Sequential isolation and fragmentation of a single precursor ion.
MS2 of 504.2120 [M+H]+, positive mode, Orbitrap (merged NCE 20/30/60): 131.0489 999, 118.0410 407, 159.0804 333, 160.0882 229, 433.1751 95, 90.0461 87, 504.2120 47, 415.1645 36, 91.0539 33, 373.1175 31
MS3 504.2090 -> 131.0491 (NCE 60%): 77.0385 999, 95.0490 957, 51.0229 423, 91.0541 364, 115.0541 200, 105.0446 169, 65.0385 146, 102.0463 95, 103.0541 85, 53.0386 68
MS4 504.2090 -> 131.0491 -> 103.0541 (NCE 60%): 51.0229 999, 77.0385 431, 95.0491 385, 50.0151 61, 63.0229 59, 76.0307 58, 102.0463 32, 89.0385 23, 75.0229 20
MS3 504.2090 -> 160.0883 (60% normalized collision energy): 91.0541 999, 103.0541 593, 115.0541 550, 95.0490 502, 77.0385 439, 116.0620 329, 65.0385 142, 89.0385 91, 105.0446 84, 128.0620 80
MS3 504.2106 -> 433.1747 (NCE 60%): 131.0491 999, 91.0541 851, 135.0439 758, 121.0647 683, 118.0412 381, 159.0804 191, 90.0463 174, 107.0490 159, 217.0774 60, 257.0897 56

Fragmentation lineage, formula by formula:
C26H29F3N3O4+ -(C17H22F3N3O3)-> C9H7O+ -(CO)-> C8H7+
Formula: C26H28F3N3O4
Annotated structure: C(CC(=O)O)NC(=O)c1ccc(C(CCC)Oc2cc(C)c(-n3cc(C(F)(F)F)cn3)c(C)c2)cc1
Known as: glucagon receptor antagonists-4
